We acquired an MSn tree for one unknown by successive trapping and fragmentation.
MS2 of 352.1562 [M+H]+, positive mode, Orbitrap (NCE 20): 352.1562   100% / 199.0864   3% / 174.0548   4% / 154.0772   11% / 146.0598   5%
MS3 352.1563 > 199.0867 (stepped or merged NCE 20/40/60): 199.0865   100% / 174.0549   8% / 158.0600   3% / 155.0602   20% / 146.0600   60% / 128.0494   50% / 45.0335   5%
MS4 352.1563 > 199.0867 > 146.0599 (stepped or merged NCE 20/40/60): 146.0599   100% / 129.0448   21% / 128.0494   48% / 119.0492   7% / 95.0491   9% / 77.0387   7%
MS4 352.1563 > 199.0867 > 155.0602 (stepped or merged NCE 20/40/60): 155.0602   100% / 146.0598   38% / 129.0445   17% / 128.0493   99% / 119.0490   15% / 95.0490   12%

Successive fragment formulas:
C19H19FN5O+ -(C7H8FN3)-> C12H11N2O+ -(C3H3N)-> C9H8NO+
C19H19FN5O+ -(C7H8FN3)-> C12H11N2O+ -(C2H4O)-> C10H7N2+
1. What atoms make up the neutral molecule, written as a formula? C19H18FN5O
2. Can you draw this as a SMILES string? Cc1ncnc(N2CCN(C(=O)c3nccc4ccccc34)CC2)c1F
